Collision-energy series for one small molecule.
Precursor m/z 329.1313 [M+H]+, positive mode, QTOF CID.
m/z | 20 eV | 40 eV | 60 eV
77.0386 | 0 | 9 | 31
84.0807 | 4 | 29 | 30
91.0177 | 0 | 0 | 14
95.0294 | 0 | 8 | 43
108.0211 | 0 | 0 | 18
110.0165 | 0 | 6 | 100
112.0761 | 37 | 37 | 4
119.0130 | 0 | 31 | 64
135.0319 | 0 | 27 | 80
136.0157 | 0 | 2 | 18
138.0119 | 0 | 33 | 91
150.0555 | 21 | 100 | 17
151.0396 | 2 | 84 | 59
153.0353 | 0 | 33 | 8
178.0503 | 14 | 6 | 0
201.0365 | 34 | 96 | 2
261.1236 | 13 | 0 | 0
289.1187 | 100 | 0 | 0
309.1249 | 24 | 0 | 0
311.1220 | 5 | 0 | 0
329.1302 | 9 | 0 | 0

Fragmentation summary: 309.1249 C15H18FN2O4+, 289.1187 C15H17N2O4+, 261.1236 C14H17N2O3+, 201.0365 C9H7F2O3+, 178.0503 C9H8NO3+, 135.0319 C7H5NO2+, 119.0130 C7H3O2+, 112.0761 C6H10NO+. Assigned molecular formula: C15H18F2N2O4. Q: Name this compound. 2-(difluoromethoxy)-3-methoxy-N-(2-oxoazepan-3-yl)benzamide. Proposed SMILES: COc1cccc(C(=O)NC2CCCCNC2=O)c1OC(F)F.
